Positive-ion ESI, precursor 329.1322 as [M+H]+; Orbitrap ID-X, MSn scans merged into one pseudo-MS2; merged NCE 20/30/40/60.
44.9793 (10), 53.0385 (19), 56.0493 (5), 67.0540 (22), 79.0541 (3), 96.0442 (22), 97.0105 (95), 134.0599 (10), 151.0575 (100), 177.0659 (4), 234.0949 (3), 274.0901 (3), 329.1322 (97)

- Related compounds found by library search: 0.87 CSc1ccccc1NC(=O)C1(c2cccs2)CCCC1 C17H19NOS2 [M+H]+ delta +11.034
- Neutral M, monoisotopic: 328.1245
- Which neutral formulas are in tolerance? C18H20N2O2S (+1.1 ppm), C10H24N4O4S2 (+3.1 ppm), C9H21ClN6O5 (-3.9 ppm), C17H25ClO2S (-4.4 ppm); 29 CHNOPSFCl formulas within 5 ppm
- What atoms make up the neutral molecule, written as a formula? C18H20N2O2S
- Identify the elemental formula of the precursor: C18H21N2O2S+
- Annotate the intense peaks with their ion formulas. 151.0575 C9H11S+; 97.0105 C5H5S+; 96.0442 C5H6NO+
- SMILES: O=C(N1CC(Oc2cccnc2)C1)C1(c2cccs2)CCCC1
